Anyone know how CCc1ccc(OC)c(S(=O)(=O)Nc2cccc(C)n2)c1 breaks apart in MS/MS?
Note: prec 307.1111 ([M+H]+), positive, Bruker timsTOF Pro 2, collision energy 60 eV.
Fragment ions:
108.0688 42 C6H8N2+
105.0705 18 C8H9+
103.0551 41 C8H7+
91.0546 25 C7H7+
81.0580 69
80.0504 100 C5H6N+
79.0551 47 C6H7+
77.0395 76 C6H5+
CCS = 168.5
